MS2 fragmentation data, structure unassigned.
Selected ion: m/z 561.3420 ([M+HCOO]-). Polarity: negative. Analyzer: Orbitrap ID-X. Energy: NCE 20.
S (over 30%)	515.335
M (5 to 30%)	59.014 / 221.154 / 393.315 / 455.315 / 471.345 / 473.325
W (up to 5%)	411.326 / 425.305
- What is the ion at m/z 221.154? C14H21O2-
- Which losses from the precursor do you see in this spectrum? CH2O2 (formic acid from the adduct) to 515.335
- Any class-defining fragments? 59.014 = acetate or sugar cross-ring ion
- Identify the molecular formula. C31H48O6
- Present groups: carboxylic acid; ester; alcohol; steroid-type tetracycle; prenyl
- Elucidated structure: CC(=O)OC1CC2(C)C(CC(O)C3C4(C)CCC(O)C(C)C4CCC32C)C1=C(CCC=C(C)C)C(=O)O
- Exam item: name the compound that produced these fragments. fusidic acid
- Organisms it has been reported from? Escherichia coli
